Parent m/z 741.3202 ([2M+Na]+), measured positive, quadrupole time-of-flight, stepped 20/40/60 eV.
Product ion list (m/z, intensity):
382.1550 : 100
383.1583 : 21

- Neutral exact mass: 359.1657
- Determine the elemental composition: C16H23F2N3O4
